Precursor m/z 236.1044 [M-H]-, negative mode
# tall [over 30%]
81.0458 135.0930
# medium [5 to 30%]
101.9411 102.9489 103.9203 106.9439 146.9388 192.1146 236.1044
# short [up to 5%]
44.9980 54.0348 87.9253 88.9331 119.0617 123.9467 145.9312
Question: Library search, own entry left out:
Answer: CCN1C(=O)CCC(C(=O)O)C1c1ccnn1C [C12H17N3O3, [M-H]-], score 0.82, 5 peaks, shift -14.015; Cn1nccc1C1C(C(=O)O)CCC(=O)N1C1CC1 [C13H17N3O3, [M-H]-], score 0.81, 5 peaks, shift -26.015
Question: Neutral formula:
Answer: C11H15N3O3
Question: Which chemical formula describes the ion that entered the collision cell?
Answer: C11H14N3O3-
Question: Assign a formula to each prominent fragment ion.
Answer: 192.1146 C10H14N3O-, 135.0930 C8H11N2-, 81.0458 C4H5N2-
Question: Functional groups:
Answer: carboxylic acid; lactam; pyrazole
Question: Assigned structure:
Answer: CN1C(=O)CCC(C(=O)O)C1c1ccnn1C
Question: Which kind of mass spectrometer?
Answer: Orbitrap ID-X
Question: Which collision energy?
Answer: NCE 30
